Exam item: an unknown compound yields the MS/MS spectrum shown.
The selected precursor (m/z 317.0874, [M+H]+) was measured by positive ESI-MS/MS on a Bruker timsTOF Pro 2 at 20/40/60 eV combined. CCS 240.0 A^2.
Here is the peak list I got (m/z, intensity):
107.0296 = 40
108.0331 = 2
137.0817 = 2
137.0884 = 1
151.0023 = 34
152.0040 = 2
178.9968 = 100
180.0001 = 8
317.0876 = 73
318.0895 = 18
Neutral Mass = 316.0794
Fragments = 178.9968 C9H4FOS+, 151.0023 C8H4FS+
Formula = C15H13FN4OS
Rdbe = 11
Groups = amide, benzene ring, thiophene, aryl fluoride
Smiles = c1c(F)ccc2sc(C(=O)N3CCn4c(C)nnc4C3)cc12
